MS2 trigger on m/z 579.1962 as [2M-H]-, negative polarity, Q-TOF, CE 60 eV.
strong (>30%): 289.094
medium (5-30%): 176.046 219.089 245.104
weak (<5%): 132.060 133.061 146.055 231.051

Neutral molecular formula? C13H14N4O4. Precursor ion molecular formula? C26H27N8O8-. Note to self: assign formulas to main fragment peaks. 289.094 C13H13N4O4-; 245.104 C12H13N4O2-; 219.089 C10H11N4O2-. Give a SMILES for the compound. Cn1nnc2cc(C(=O)N3CCOC(C(=O)O)C3)ccc21.
